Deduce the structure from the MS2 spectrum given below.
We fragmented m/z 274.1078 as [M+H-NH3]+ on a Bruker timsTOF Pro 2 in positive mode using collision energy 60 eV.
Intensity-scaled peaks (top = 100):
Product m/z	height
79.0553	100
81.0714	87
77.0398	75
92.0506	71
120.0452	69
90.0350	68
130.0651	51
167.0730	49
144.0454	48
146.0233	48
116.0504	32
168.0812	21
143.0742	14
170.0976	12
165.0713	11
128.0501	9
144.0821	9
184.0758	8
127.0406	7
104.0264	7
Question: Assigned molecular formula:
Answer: C15H18N2O4
Question: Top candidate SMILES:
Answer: NC(=O)c1ccccc1NC(=O)CC1(C(=O)O)CCCC1
